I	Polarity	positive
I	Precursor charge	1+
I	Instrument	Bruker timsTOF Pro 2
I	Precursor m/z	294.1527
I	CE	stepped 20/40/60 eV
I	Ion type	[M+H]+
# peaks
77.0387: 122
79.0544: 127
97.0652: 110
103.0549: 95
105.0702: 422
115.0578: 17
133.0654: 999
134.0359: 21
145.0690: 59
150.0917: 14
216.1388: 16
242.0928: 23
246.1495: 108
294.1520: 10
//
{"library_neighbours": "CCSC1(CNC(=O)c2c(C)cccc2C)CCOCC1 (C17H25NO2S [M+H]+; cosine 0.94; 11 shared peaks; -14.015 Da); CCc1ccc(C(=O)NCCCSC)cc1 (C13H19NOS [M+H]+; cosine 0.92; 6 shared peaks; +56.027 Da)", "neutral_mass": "293.1449", "formula": "C16H23NO2S", "smiles": "CSC1(CNC(=O)c2ccc(C)cc2C)CCOCC1", "name": "2,4-dimethyl-N-{[4-(methylsulfanyl)oxan-4-yl]methyl}benzamide"}
